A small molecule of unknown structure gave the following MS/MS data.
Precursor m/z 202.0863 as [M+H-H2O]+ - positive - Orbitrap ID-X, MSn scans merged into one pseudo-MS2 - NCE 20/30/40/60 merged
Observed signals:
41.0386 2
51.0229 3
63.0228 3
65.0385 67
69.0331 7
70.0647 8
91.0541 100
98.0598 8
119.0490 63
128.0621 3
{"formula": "C12H13NO3", "smiles": "O=C(O)c1cccc(CN2CCCC2=O)c1"}
